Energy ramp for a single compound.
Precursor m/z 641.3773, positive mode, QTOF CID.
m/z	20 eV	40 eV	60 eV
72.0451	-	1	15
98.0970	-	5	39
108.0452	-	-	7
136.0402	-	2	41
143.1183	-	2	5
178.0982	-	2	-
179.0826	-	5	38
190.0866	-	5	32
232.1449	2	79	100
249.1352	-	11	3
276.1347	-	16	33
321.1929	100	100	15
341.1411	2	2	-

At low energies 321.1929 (C16H25N4O3+) dominates the spectrum; 232.1449 (C13H18N3O+) does so at high energies.
ADDUCT: [2M+H]+
FRAGMENTS: 321.1929 C16H25N4O3+, 276.1347 C14H18N3O3+, 249.1352 C12H17N4O2+, 232.1449 C13H18N3O+, 190.0866 C11H12NO2+, 179.0826 C9H11N2O2+, 136.0402 C7H6NO2+, 98.0970 C6H12N+
FORMULA: C16H24N4O3
SMILES: CN(C)C(=O)N1CCN(C(=O)c2ccn(C)c(=O)c2)C(C)(C)C1
